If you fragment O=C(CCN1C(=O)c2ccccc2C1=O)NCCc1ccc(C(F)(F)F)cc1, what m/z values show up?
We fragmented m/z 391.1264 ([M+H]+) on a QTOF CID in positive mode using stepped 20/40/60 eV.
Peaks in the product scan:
minor (<5%): 133.0449 [C9H6F+]; 153.0514 [C9H7F2+]; 190.0845 [C9H11F3N+]
moderate (5-30%): 133.0288 [C8H5O2+]; 173.0575 [C9H8F3+]; 391.1273 [C20H18F3N2O3+]
major (>30%): 160.0398 [C9H6NO2+]; 202.0505 [C11H8NO3+]
CCS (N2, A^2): 184.6
